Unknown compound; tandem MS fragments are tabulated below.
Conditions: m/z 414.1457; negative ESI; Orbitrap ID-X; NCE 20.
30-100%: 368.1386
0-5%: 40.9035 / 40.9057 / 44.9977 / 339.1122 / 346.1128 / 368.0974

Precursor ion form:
[M+HCOO]-
What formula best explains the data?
C23H19N3O2
What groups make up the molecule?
imide, benzene ring, indole
Chemical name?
Tivantinib
Output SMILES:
O=C1NC(=O)C(c2cn3c4c(cccc24)CCC3)C1c1c[nH]c2ccccc12
